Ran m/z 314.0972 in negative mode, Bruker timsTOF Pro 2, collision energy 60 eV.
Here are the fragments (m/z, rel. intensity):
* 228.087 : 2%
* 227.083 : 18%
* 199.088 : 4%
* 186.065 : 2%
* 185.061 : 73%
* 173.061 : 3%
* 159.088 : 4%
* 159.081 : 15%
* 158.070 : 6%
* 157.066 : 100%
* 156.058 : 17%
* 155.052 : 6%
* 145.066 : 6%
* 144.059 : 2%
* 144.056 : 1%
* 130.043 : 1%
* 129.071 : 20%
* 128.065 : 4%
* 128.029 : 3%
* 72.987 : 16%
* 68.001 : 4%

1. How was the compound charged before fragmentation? [M-H]-
2. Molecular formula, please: C16H17N3O2S
3. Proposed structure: c1(C)cc(C)cc2occ(CC(=O)Nc3nnc(CC)s3)c12
4. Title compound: 2-(4,6-dimethyl-1-benzofuran-3-yl)-N-(5-ethyl-1,3,4-thiadiazol-2-yl)acetamide
